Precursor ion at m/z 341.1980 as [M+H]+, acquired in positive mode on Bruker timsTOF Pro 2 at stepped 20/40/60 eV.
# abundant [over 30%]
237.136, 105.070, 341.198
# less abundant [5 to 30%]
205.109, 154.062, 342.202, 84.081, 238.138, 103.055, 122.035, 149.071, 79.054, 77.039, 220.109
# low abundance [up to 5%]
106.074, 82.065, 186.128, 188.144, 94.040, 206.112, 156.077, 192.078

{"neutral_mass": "340.1899", "precursor_ion": "C19H25N4O2+", "fragments": "237.136 C11H17N4O2+, 205.109 C10H13N4O+, 154.062 C6H8N3O2+, 122.035 C5H4N3O+, 105.070 C8H9+, 103.055 C8H7+, 84.081 C5H10N+, 79.054 C6H7+", "diagnostic_ions": "84.081 = tetrahydropyridinium (piperidine type); 77.039 = phenyl", "formula": "C19H24N4O2", "rdbe": "10", "groups": "ester; methoxy; tertiary amine; aniline nitrogen; benzene ring; piperidine", "smiles": "COC(=O)c1ccc(NC2CCN(C(C)c3ccccc3)CC2)nn1"}
